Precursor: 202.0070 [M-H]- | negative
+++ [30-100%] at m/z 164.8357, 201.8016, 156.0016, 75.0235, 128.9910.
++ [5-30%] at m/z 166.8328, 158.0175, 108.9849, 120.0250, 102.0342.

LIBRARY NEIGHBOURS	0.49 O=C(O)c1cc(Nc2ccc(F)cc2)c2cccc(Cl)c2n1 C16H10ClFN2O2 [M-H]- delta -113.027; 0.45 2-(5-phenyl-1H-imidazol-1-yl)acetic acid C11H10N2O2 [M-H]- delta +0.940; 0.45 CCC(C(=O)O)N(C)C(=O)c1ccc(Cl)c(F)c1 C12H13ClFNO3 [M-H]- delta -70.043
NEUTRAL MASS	203.0149
CANDIDATE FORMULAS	C7H7FNO3P (-2.4 ppm), C11H6ClNO (+2.4 ppm), C8H7ClFNO2 (-3.2 ppm), C10H6NO2P (+3.3 ppm); 5 CHNOPSFCl formulas within 5 ppm
FORMULA	C8H7ClFNO2
NEUTRAL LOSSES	CH2O2 (formic acid (or H2O + CO)) to 156.0016
SMILES	NC(C(=O)O)c1ccc(Cl)c(F)c1
NAME	4-Chloro-3-fluoro-DL-phenylglycine
INSTRUMENT	Orbitrap ID-X, MSn scans merged into one pseudo-MS2
COLLISION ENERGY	merged NCE 15/20/40/60
